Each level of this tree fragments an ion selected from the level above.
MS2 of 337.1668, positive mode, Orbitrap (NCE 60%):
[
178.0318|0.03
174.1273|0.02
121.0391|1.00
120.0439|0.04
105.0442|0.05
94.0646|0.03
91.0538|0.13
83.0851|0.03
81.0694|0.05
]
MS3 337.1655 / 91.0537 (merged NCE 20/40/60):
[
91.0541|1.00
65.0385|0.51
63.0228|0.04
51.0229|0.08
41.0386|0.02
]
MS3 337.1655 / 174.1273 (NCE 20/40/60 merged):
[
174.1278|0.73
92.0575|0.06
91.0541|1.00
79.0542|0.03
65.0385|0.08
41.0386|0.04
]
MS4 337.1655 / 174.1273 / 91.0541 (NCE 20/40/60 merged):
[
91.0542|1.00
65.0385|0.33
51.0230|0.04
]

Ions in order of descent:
C19H21N4O2+, minus C7H5N3O2 gives C12H16N+
Q: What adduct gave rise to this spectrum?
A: [M+H]+
Q: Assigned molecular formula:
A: C19H20N4O2
Q: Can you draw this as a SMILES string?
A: CC(C)CCC(=O)Nc1ccccc1-c1nc(-c2ccncc2)no1
